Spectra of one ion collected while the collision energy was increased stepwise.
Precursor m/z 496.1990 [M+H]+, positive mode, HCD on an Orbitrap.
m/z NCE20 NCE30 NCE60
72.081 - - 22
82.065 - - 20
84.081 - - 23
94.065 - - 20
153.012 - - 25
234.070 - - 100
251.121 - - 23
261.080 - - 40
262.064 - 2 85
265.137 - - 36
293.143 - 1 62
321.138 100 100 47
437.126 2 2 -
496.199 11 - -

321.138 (C15H21N4O2S+) rules the low-energy spectrum, and 234.070 (C11H12N3OS+) rules the high-energy one.
Peak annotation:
321.138 C15H21N4O2S+; 293.143 C14H21N4OS+; 262.064 C12H12N3O2S+; 261.080 C12H13N4OS+; 234.070 C11H12N3OS+; 153.012 C6H5N2OS+; 94.065 C6H8N+; 84.081 C5H10N+
From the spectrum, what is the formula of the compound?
C23H28F3N5O2S
Suggested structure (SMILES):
CCCNC(=O)C1CCCN(c2ccc(SCC(=O)NCc3ccc(C(F)(F)F)cc3)nn2)C1
